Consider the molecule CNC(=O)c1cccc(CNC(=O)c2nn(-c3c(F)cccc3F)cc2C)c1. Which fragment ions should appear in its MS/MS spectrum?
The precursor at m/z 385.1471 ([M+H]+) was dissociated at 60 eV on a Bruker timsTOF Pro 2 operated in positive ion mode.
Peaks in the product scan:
221.0528 1000 <C11H7F2N2O+>
91.0547 470 <C7H7+>
140.0312 453
119.0496 450 <C8H7O+>
148.0765 185
120.0810 176 <C8H10N+>
173.0518 173
166.0465 119
153.0437 92 <C10H5N2+>
120.0251 87
77.0385 69 <C6H5+>
146.0409 55
164.0324 53 <C9H4F2N+>
193.0572 46 <C10H7F2N2+>
105.0572 43
148.0314 41
Collision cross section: 184.4
